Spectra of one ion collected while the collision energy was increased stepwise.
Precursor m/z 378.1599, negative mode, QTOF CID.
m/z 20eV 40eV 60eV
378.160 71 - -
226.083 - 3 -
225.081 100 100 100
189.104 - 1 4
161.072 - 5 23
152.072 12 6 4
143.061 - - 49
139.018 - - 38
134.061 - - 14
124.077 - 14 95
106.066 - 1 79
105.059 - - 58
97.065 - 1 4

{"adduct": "[M-H]-", "fragments": "225.081 C11H14ClN2O-, 161.072 C9H9N2O-, 152.072 C8H10NO2-, 143.061 C9H7N2-, 134.061 C8H8NO-, 124.077 C7H10NO-, 106.066 C7H8N-, 105.059 C7H7N-", "formula": "C19H26ClN3O3", "smiles": "O=C(CCCNC(=O)C1CC1)Nc1ccc(Cl)c(CN2CCOCC2)c1"}
